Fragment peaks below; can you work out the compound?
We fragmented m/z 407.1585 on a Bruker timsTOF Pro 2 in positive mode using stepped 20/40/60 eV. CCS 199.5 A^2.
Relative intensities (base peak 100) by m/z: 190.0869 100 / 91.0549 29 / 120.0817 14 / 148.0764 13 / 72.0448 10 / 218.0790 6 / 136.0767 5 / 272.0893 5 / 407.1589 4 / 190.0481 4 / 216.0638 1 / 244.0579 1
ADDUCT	[M+H]+
FORMULA	C21H21F3N2O3
SMILES	O=C(Cc1ccccc1)NCCC(=O)N1CCCc2cc(OC(F)(F)F)ccc21
